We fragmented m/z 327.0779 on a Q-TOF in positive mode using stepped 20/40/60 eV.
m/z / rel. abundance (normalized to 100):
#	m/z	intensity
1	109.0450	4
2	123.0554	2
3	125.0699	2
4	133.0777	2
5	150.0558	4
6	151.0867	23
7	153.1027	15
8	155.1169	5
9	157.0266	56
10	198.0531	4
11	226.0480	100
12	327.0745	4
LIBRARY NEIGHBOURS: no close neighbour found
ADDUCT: [M+H-H2O]+
FORMULA: C15H15F3N2O2S
PRECURSOR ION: C15H14F3N2OS+
FRAGMENTS: 226.0480 C11H7F3NO+; 198.0531 C10H7F3N+
GROUPS: amide; benzene ring; indole; trifluoromethyl
SMILES: Cn1c(C(=O)NC2CCS(=O)C2)cc2cc(C(F)(F)F)ccc21
